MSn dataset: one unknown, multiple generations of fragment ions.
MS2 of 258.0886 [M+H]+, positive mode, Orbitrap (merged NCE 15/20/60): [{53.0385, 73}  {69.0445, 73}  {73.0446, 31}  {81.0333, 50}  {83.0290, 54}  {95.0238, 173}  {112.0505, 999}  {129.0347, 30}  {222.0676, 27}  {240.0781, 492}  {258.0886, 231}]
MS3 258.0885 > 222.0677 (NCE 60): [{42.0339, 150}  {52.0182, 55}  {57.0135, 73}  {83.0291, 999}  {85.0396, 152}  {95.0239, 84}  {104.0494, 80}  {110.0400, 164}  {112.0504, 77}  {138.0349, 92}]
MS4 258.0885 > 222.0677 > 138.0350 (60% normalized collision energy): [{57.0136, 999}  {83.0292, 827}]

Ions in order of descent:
C10H13FN3O4+ -(H4O2)-> C10H9FN3O2+
FORMULA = C10H12FN3O4
CLASS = Cyclopentyl nucleosides
SMILES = Nc1ccn(C2C(F)=C(CO)C(O)C2O)c(=O)n1
